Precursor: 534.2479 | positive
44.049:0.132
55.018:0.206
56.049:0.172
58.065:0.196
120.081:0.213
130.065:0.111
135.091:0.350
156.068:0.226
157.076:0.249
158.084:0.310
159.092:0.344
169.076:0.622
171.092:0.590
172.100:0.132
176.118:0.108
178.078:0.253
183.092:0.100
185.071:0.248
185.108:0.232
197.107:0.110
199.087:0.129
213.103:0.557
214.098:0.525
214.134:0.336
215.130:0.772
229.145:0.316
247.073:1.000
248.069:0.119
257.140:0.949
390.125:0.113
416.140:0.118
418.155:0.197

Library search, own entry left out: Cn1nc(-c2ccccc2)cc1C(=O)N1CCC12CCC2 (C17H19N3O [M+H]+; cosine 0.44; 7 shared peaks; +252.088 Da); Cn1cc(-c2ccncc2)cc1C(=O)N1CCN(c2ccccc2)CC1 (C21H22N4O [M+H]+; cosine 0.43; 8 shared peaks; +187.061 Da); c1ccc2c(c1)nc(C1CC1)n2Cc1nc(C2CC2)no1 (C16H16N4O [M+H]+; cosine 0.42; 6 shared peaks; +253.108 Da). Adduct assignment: [M+H]+. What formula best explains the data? C30H30F3N5O. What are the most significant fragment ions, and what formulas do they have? 257.140 C14H17N4O+; 215.130 C12H15N4+; 213.103 C13H13N2O+. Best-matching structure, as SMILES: CNC(=O)CCc1cc(-c2ccc(-c3ccc(C(F)(F)F)cc3)cc2)nn1-c1ccc(N2CCNCC2)cc1. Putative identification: ILK-IN-2. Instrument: Orbitrap ID-X. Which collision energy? NCE 60.
